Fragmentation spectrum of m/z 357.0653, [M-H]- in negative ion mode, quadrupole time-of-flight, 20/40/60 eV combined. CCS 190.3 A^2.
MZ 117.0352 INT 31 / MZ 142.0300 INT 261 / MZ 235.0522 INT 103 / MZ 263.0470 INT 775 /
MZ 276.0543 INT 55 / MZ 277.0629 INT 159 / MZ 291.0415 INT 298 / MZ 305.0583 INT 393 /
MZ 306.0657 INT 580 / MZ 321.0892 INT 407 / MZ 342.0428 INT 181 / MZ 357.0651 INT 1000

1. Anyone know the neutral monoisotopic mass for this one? 358.0720
2. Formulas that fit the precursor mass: C11H15ClN8O2S (-0.4 ppm), C18H15ClN2O4 (+1.5 ppm), C14H8F2N8O2 (-3.5 ppm), C15H15FO9 (+7.2 ppm), C9H18ClF3N2O7 (-8.1 ppm); 133 CHNOPSFCl formulas within 10 ppm
3. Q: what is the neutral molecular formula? C18H15ClN2O4
4. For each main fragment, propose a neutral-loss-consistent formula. 342.0428 C17H11ClN2O4-; 321.0892 C18H13N2O4-; 306.0657 C17H10N2O4-; 291.0415 C16H7N2O4-; 276.0543 C16H8N2O3-
5. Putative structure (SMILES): COc1cc2nc(C(Cl)=Cc3ccc(O)cc3)[nH]c(=O)c2cc1OC
